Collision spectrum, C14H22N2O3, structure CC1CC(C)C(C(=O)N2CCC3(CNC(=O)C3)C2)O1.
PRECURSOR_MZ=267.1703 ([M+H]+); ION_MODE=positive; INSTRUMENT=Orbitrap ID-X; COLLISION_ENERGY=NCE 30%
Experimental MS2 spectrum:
above 30% of base peak: m/z 99.080 [C6H11O+], 141.102 [C7H13N2O+]
5-30%: m/z 43.018 [C2H3O+], 113.071 [C5H9N2O+], 167.082 [C8H11N2O2+], 249.160 [C14H21N2O2+], 267.171 [C14H23N2O3+]
below 5%: m/z 124.076 [C7H10NO+], 197.092 [C9H13N2O3+]
